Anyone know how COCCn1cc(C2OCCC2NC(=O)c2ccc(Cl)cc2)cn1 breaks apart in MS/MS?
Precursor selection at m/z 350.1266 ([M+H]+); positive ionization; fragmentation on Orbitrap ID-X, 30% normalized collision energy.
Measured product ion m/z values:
[59.0488 Th / 2 [C3H7O+], 127.0859 Th / 2 [C6H11N2O+], 138.9941 Th / 100 [C7H4ClO+], 145.0757 Th / 3 [C9H9N2+], 162.1023 Th / 6 [C9H12N3+], 167.0812 Th / 3 [C8H11N2O2+], 194.1287 Th / 31 [C10H16N3O+], 195.1128 Th / 6 [C10H15N2O2+], 224.0476 Th / 20 [C11H11ClNO2+], 332.1168 Th / 4 [C17H19ClN3O2+]]
